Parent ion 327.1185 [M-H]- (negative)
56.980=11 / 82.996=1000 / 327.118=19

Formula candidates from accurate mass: C16H25O3PS (-1.3 ppm), C14H23ClF2O4 (+1.5 ppm), C17H25ClO2S (-1.8 ppm), C18H20N2O2S (+3.7 ppm), C8H18F2N8O2S (+5.0 ppm); 29 CHNOPSFCl formulas within 5 ppm. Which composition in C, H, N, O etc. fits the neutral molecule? C18H20N2O2S. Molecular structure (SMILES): CC1CCN(C(=O)c2cccc(NC(=O)c3cccs3)c2)CC1. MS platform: Orbitrap ID-X. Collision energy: 45% (normalized).
